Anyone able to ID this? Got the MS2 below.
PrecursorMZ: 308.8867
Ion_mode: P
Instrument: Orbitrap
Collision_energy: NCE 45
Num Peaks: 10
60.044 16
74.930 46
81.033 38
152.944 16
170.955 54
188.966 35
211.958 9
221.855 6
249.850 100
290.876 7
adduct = [M+H]+
fragments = 290.876 C7H5Br2N2O+; 249.850 C5H2Br2NO+; 221.855 C4H2Br2N+; 211.958 C7H5BrN2O+; 188.966 C5H6BrN2O+; 170.955 C5H4BrN2+; 60.044 C2H6NO+
formula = C7H6Br2N2O2
groups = lactam, alcohol, aryl bromide
smiles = O=C1NCC(O)n2c1cc(Br)c2Br
name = 6,7-dibromo-4-hydroxy-1H,2H,3H,4H-pyrrolo[1,2-a]pyrazin-1-one
main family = Agelasidae
